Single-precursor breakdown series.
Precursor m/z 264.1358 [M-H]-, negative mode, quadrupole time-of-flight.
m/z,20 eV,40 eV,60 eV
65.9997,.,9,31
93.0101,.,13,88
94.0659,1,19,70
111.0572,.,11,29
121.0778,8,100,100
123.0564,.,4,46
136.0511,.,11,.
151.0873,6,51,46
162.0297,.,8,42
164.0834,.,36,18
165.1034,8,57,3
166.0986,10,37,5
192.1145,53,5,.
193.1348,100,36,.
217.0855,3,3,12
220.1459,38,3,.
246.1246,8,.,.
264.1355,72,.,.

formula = C13H19N3O3
smiles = CCN(C(=O)c1cnn(CC2CC2)c1)C(C)C(=O)O
